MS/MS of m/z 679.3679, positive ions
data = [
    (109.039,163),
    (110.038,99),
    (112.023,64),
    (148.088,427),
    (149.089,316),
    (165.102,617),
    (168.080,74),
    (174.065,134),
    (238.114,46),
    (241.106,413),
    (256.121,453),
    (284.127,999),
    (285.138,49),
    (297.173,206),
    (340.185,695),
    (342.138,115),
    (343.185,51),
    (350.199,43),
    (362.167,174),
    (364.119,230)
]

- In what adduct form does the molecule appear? [2M+H]+
- What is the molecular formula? C17H21N7O
- Formula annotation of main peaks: 340.185 C17H22N7O+, 284.127 C13H14N7O+, 165.102 C9H13N2O+, 148.088 C8H10N3+, 109.039 C5H5N2O+
- SMILES: Cc1nn(C(C)(C)C)cc1C(=O)Nc1cccc(-n2nnnc2C)c1
- What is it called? 1-tert-butyl-3-methyl-N-[3-(5-methyl-1H-1,2,3,4-tetrazol-1-yl)phenyl]-1H-pyrazole-4-carboxamide
- Which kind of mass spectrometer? Bruker timsTOF Pro 2
- Which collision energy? 40 eV
- CCS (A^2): 259.9
